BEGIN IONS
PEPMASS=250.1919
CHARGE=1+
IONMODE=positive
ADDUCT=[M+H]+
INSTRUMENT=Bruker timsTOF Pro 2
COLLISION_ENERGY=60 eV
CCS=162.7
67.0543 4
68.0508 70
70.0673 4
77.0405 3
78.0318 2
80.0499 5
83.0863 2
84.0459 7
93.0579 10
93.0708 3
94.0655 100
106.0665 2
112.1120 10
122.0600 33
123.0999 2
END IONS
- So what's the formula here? C14H23N3O
- Deduced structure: CC1CCNCCC1NCc1cnc(C2CC2)o1
